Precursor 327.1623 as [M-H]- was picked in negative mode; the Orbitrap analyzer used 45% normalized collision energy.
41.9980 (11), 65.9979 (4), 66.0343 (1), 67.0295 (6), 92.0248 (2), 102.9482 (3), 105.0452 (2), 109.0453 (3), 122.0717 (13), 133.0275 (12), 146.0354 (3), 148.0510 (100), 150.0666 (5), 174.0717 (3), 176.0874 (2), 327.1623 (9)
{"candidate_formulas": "C8H19F3N10O (+0.1 ppm), C14H26F2O6 (-0.5 ppm), C18H21FN4O (-1.1 ppm), C13H21F5N4 (+2.9 ppm), C15H27F3O2S (+3.6 ppm); 20 CHNOPSFCl formulas within 5 ppm", "formula": "C18H21FN4O", "precursor_ion": "C18H20FN4O-", "fragments": "150.0666 C7H8N3O-; 148.0510 C7H6N3O-; 146.0354 C7H4N3O-; 133.0275 C6H3N3O-; 122.0717 C6H8N3-; 67.0295 C3H3N2-; 65.9979 C3NO-; 41.9980 CNO-", "smiles": "CCc1ncc(NC(=O)N2CCC(Cc3ccc(F)cc3)C2)cn1"}
